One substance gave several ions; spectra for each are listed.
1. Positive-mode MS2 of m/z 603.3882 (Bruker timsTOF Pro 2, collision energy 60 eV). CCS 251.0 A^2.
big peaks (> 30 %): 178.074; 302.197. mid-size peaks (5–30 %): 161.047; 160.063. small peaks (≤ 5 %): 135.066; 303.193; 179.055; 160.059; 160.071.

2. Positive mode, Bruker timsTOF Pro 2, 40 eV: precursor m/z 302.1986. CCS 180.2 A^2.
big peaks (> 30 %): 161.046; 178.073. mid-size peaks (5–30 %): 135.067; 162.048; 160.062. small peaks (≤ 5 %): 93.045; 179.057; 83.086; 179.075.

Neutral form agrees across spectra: 301.1905 from 603.3882 as [2M+H]+, 301.1913 from 302.1986 as [M+H]+.
Give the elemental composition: C16H23N5O. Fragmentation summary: from the [M+H]+ precursor, 178.073 C7H8N5O+; 161.046 C7H5N4O+; 160.062 C7H6N5+; 135.067 C6H7N4+. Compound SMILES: C1CCCCCCC1CNC(=O)c1nc2nccc(C)n2n1. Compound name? N-(cyclooctylmethyl)-7-methyl-[1,2,4]triazolo[1,5-a]pyrimidine-2-carboxamide.
